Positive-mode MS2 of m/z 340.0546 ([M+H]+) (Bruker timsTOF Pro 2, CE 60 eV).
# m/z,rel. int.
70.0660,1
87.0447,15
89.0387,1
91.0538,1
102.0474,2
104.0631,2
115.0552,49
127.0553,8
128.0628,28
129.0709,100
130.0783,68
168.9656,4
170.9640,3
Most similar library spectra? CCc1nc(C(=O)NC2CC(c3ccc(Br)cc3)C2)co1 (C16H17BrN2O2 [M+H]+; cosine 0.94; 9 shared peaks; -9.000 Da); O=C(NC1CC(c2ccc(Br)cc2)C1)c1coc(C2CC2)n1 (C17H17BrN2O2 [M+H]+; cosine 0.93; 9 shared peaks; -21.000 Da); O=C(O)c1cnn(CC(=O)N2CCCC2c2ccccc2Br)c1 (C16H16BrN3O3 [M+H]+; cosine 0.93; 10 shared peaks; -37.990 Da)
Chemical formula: C15H18BrNO3
What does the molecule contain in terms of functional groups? amide; benzene ring; pyrrolidine; aryl bromide
Which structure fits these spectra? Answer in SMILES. O=C(C1COCCO1)N1CCCC1c1cccc(Br)c1
